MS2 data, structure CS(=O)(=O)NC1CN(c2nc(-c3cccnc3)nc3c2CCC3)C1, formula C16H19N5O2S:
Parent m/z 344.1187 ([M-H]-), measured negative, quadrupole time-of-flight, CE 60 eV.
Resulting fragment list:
m/z|Intensität|Zuordnung
63.963|478|O2S-
77.978|792|CH2O2S-
78.974|144|HNO2S-
78.987|1000|CH3O2S-
92.049|43|
93.998|477|CH4NO2S-
104.989|646|
120.013|980|C3H6NO2S-
208.087|480|
208.094|152|
209.084|672|C12H9N4-
210.103|313|
211.099|384|C12H11N4-
221.083|91|C13H9N4-
222.095|34|
235.098|114|C14H11N4-
237.112|39|
Ion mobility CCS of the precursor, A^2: 191.0
